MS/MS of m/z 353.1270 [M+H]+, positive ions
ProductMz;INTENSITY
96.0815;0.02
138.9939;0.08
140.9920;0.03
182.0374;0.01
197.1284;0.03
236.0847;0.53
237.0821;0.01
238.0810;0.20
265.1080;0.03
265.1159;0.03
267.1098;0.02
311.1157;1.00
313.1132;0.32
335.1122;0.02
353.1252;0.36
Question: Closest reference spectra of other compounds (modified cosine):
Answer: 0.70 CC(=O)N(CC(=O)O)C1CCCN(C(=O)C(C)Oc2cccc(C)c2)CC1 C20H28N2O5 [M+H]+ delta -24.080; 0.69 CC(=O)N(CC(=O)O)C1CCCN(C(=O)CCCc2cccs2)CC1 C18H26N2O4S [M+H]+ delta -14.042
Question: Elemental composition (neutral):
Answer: C17H21ClN2O4
Question: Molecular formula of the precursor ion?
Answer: C17H22ClN2O4+
Question: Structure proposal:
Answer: CC(=O)N(CC(=O)O)C1CCCN(C(=O)c2cccc(Cl)c2)CC1
Question: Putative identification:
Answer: 2-{N-[1-(3-chlorobenzoyl)azepan-4-yl]acetamido}acetic acid
Question: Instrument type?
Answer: Bruker timsTOF Pro 2
Question: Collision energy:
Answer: 20 eV
Question: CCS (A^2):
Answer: 179.9
